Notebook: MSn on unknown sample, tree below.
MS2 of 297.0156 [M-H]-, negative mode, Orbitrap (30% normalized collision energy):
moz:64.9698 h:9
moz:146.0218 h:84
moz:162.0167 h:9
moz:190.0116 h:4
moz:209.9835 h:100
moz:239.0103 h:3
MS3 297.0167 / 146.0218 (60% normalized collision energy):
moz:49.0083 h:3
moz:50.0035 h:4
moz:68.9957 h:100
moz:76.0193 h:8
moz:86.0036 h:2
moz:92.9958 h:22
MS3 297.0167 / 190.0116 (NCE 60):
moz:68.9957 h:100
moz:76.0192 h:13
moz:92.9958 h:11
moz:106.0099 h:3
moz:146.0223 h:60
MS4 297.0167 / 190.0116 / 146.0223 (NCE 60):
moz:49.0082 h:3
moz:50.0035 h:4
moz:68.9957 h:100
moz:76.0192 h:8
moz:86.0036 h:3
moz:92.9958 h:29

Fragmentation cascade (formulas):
C9H8F3N2O4S-, minus C3H5NO4S gives C6H3F3N-
Which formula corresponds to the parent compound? C9H9F3N2O4S. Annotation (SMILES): C(=O)(O)CN(C)S(=O)(=O)c1ccc(C(F)(F)F)nc1.
